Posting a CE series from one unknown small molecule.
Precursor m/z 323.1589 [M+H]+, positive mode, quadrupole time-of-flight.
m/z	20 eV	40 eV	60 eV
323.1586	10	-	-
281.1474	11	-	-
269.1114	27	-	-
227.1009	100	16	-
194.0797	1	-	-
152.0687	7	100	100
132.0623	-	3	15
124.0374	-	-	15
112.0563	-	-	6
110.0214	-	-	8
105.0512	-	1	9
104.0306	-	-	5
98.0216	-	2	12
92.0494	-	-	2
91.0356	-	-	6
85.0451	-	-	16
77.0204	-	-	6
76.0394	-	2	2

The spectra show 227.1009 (C8H14F3N2O2+) as the strongest signal at low energy, with 152.0687 (C6H9F3N+) taking its place at high energy.
1. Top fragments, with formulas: 281.1474 C12H20F3N2O2+; 269.1114 C10H16F3N2O3+; 227.1009 C8H14F3N2O2+; 152.0687 C6H9F3N+; 132.0623 C6H8F2N+; 124.0374 C4H5F3N+; 98.0216 C2H3F3N+
2. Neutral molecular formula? C14H21F3N2O3
3. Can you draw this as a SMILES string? N1(C(C)=O)CC(NC(=O)COCC2CC2)CCC1C(F)(F)F
